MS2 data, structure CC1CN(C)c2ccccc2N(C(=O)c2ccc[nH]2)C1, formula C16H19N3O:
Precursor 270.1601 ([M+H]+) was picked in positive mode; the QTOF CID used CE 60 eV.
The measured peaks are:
66.034:4 93.058:4 94.029:22 119.061:100 133.076:8 135.092:10 162.116:9
Collision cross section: 159.9
